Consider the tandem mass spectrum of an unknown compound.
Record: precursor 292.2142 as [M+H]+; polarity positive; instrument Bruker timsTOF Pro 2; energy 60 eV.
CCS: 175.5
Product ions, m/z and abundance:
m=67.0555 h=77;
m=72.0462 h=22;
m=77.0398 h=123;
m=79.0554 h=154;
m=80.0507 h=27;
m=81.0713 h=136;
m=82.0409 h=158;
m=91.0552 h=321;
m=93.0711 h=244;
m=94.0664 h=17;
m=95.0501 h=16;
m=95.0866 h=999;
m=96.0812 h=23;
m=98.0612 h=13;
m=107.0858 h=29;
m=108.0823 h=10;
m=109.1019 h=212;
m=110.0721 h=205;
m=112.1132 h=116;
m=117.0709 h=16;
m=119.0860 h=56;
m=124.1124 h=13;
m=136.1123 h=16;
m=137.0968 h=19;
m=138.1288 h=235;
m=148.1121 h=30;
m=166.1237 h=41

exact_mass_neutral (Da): 291.2059. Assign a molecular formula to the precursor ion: C15H26N5O+. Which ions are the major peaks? 138.1288 C9H16N+; 110.0721 C5H8N3+; 109.1019 C8H13+; 95.0866 C7H11+; 93.0711 C7H9+; 91.0552 C7H7+; 82.0409 C3H4N3+; 79.0554 C6H7+. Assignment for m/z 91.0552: C7H7+. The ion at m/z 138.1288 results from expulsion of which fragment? C6H10N4O. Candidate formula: C15H25N5O. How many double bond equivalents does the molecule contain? 6. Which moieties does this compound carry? amide; secondary amine; pyrrolidine. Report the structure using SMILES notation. CCn1ncc(CNC(=O)C2CNCC23CCCCC3)n1.
